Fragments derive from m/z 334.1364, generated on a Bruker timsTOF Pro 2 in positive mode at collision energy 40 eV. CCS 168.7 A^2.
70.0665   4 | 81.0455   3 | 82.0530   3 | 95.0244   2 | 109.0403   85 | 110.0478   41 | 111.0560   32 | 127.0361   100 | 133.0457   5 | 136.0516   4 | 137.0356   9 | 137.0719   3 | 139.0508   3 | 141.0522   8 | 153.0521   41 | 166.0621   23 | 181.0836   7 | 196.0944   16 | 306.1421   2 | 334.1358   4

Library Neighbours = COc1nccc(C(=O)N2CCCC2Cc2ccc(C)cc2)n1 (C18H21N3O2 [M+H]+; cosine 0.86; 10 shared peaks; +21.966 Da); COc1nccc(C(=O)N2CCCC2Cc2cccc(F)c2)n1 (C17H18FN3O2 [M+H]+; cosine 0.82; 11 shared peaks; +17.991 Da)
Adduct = [M+H]+
Formula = C17H17F2N3O2
Fragments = 153.0521 C9H7F2+, 127.0361 C7H5F2+, 110.0478 C5H6N2O+
Smiles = COc1nccc(C(=O)N2CCCC2Cc2cc(F)ccc2F)n1
Name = 4-{2-[(2,5-difluorophenyl)methyl]pyrrolidine-1-carbonyl}-2-methoxypyrimidine
